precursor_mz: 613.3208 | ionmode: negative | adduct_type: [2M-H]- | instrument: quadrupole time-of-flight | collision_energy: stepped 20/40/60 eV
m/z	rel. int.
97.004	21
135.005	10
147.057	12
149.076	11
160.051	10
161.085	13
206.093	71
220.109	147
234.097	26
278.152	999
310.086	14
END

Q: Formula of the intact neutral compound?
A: C14H21N5O3
Q: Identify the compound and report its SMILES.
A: CCC(O)Cn1cc(-c2nc(C3(OC)CCCC3)no2)nn1
